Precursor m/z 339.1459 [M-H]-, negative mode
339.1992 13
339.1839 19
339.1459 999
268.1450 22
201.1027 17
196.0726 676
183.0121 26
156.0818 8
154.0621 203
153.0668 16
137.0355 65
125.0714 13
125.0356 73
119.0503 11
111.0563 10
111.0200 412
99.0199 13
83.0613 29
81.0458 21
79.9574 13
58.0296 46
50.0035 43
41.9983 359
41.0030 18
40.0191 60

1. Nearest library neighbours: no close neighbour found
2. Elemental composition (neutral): C18H20N4O3
3. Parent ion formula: C18H19N4O3-
4. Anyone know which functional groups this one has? amide; imide; urea; benzene ring; indole; piperazine
5. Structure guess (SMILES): C1(=O)NC(=O)N2CCN(C(=O)CCc3c[nH]c4ccc(C)cc34)CC12
6. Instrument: Orbitrap ID-X, MSn scans merged into one pseudo-MS2
7. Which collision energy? NCE 20/40/45/60 merged
